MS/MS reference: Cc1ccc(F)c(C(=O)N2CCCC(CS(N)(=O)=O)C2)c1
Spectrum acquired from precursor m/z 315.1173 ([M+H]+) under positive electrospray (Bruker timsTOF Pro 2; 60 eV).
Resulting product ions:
83.0290 31
89.0381 4 C7H5+
109.0449 100 C7H6F+
137.0402 68 C8H6FO+
Ion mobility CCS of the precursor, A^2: 166.0
